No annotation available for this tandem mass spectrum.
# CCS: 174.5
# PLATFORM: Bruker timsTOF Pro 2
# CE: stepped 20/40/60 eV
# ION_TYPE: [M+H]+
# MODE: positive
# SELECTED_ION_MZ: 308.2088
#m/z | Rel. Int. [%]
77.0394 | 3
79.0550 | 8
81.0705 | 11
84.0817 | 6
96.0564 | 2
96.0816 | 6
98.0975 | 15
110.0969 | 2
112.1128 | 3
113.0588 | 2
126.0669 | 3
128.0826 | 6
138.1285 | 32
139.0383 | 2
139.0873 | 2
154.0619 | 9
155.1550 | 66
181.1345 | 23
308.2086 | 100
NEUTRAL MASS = 307.2008
PRECURSOR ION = C15H26N5O2+
FRAGMENTS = 181.1345 C10H17N2O+; 155.1550 C9H19N2+; 138.1285 C9H16N+; 98.0975 C6H12N+; 81.0705 C6H9+
DIAGNOSTIC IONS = 84.0817 = tetrahydropyridinium (piperidine type)
FORMULA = C15H25N5O2
RDBE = 6
GROUPS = methoxy; tertiary amine; urea; piperidine; pyrazole
SMILES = COc1nn(C)cc1NC(=O)NCC1CCCCN1C1CC1
